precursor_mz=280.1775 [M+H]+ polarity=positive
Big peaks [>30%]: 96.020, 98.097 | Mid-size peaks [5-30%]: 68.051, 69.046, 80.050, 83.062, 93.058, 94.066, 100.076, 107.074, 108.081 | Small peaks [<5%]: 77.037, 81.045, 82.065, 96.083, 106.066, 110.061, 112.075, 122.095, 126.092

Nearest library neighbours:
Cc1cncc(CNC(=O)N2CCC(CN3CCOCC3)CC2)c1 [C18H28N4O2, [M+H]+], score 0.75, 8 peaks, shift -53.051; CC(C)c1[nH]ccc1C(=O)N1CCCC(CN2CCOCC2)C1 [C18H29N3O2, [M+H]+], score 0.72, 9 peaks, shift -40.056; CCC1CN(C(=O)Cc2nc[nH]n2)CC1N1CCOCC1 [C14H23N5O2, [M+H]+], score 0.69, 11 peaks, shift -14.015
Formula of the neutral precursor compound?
C13H21N5O2
Diagnostic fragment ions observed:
100.076 = methylene-morpholinium
Deduced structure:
CCC1CN(C(=O)c2c[nH]nn2)CC1N1CCOCC1
MS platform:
Bruker timsTOF Pro 2
Energy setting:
60 eV
Collision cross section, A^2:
233.1
